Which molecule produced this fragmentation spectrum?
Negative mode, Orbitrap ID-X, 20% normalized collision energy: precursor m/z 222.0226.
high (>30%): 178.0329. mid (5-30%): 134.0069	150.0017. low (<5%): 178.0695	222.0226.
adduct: [M-H]-
neutral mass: 223.0303
precursor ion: C10H8NO3S-
fragments: 178.0329 C9H8NOS-; 150.0017 C7H4NOS-; 134.0069 C7H4NS-
neutral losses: CO2 (carbon dioxide) to 178.0329
formula: C10H9NO3S
rdbe: 7
groups: carboxylic acid, pyridine, thiophene
smiles: O(CC)c1ccnc2sc(C(=O)O)cc12
